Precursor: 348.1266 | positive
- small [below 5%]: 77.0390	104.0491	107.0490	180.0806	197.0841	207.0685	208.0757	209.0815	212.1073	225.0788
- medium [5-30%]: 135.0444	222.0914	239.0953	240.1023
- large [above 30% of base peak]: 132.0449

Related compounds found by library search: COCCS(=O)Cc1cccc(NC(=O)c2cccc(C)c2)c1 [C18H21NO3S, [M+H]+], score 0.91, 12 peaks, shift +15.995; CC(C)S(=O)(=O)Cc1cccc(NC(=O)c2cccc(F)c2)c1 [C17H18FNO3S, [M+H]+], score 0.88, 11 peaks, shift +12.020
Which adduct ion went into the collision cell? [M+H]+
So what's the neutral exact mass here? 347.1191
Which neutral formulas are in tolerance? C18H21NO4S (+0.6 ppm), C13H28Cl2NO3P (+2.7 ppm), C11H15F6N5O (+3.6 ppm), C12H26ClNO6S (+6.9 ppm); 70 CHNOPSFCl formulas within 10 ppm
Suggest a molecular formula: C18H21NO4S
Can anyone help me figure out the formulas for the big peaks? 240.1023 C15H14NO2+; 239.0953 C15H13NO2+; 225.0788 C14H11NO2+; 222.0914 C15H12NO+; 135.0444 C8H7O2+; 132.0449 C8H6NO+; 104.0491 C7H6N+
Precursor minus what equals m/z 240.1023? C3H8O2S
Structurally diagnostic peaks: 135.0444 = methylenedioxybenzyl or methoxybenzoyl; 77.0390 = phenyl
Does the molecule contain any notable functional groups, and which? amide, sulfone, methoxy, benzene ring
Which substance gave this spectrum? 4-methoxy-N-{3-[(propane-2-sulfonyl)methyl]phenyl}benzamide
Assigned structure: COc1ccc(C(=O)Nc2cccc(CS(=O)(=O)C(C)C)c2)cc1
Instrument: Bruker timsTOF Pro 2
Energy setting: 40 eV
Collision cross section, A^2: 183.2
